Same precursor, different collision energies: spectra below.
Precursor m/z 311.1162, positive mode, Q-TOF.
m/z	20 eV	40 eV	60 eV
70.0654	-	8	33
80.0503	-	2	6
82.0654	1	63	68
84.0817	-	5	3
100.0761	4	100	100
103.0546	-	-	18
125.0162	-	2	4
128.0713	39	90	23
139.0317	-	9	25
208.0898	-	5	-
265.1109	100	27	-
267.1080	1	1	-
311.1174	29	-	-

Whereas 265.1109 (C14H18ClN2O+) is the most intense fragment under gentle conditions, 100.0761 (C5H10NO+) prevails under harsh ones.
Adduct	[M+H]+
Formula	C15H19ClN2O3
Smiles	O=C(CN1CCCC1C(=O)O)NCCc1ccc(Cl)cc1
